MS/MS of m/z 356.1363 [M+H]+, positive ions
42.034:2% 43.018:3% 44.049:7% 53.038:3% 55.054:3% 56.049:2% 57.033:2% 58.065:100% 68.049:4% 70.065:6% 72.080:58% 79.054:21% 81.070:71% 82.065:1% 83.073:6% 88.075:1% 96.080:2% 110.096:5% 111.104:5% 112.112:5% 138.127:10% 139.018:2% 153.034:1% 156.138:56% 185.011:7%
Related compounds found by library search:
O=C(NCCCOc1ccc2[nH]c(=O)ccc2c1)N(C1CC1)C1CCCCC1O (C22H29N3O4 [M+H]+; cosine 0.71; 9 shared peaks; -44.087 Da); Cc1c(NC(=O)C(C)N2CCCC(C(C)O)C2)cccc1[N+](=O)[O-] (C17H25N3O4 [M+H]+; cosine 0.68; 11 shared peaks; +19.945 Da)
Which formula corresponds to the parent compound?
C16H22ClN3O4
Identify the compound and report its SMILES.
CC(C(=O)Nc1cc([N+](=O)[O-])ccc1Cl)N(C)CC1CCCC1O
Which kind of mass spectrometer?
Orbitrap ID-X
Collision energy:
NCE 60
